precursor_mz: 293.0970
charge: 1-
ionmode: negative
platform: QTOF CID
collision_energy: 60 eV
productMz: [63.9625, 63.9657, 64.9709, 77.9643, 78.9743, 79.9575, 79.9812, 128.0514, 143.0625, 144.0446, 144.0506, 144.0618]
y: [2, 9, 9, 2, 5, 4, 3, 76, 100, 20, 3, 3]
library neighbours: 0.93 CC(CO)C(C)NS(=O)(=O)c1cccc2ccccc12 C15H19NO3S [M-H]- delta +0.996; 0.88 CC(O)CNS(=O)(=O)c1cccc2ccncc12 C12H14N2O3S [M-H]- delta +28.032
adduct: [M-H]-
formula: C14H18N2O3S
fragments: 128.0514 C9H6N-, 79.9812 H2NO2S-, 79.9575 O3S-, 78.9743 HNO2S-, 64.9709 HO2S-
rdbe: 7
name: N-(1-hydroxypentan-3-yl)quinoline-5-sulfonamide
smiles: CCC(CCO)NS(=O)(=O)c1cccc2ncccc12
